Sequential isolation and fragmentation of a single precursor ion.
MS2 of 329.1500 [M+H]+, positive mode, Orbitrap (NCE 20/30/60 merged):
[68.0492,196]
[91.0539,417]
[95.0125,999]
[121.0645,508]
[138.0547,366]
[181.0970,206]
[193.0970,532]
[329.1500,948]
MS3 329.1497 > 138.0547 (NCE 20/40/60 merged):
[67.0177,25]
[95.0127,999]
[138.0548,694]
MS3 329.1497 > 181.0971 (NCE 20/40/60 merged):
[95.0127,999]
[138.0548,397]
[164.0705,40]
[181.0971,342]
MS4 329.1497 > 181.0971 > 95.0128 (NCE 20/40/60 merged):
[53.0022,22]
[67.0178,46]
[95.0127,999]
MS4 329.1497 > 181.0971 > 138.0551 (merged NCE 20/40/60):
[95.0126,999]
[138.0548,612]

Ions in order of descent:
C18H21N2O4+ -(C11H13NO2)-> C7H8NO2+
C18H21N2O4+ -(C9H8O2)-> C9H13N2O2+ -(C4H10N2)-> C5H3O2+
C18H21N2O4+ -(C9H8O2)-> C9H13N2O2+ -(C2H5N)-> C7H8NO2+
Q: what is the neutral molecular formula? C18H20N2O4
Structure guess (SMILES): C1CN(C(=O)c2ccco2)CCN1C(=O)COc1ccccc1C
